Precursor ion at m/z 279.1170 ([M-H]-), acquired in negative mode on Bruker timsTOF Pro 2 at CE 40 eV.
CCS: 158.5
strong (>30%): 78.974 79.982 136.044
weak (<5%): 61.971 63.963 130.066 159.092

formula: C14H20N2O2S
smiles: CCCCS(=O)(=O)NCCc1c[nH]c2ccccc12
name: N-[2-(1H-indol-3-yl)ethyl]butane-1-sulfonamide
